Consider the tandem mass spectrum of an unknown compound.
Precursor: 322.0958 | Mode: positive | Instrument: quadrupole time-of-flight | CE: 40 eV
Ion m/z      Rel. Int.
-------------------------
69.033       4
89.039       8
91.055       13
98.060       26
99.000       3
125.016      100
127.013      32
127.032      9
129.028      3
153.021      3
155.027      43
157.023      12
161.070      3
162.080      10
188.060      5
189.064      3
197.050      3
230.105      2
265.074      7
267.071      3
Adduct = [M+H]+
Diagnostic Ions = 125.016 = chlorobenzyl, 91.055 = benzyl/tropylium
Formula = C15H16ClN3O3
Rdbe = 9
Smiles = COc1ccc(Cl)cc1Cc1noc(C2(C)CNC(=O)C2)n1
